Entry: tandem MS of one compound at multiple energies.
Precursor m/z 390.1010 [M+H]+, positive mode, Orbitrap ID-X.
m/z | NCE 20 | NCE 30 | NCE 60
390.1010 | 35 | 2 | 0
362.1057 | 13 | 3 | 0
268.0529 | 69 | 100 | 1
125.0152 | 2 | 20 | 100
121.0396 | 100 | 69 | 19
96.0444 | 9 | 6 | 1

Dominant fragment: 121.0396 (C6H5N2O+) at low energy, 125.0152 (C7H6Cl+) at high energy.
Fragments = 362.1057 C21H17ClN3O+, 268.0529 C16H11ClNO+, 125.0152 C7H6Cl+, 121.0396 C6H5N2O+
Formula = C22H16ClN3O2
Class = N-alkylindoles
Name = Indibulin
Smiles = c1ccc2c(C(=O)C(=O)Nc3ccncc3)cn(Cc3ccc(Cl)cc3)c2c1
